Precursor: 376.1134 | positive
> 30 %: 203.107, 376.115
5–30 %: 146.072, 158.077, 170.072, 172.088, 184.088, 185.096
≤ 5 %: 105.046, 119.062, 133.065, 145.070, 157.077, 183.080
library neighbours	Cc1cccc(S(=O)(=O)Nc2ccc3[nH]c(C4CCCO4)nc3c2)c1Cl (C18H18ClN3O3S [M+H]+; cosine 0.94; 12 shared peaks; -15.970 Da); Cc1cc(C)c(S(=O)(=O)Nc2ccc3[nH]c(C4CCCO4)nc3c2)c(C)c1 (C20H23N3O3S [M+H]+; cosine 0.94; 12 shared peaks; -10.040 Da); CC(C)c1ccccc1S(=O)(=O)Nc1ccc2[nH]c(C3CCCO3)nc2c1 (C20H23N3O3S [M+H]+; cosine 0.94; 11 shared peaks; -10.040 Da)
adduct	[M+H]+
formula	C18H18FN3O3S
smiles	Cc1cccc(S(=O)(=O)Nc2ccc3[nH]c(C4CCCO4)nc3c2)c1F
name	2-fluoro-3-methyl-N-[2-(oxolan-2-yl)-1H-1,3-benzodiazol-5-yl]benzene-1-sulfonamide
instrument	Bruker timsTOF Pro 2
collision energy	stepped 20/40/60 eV
ccs	191.8
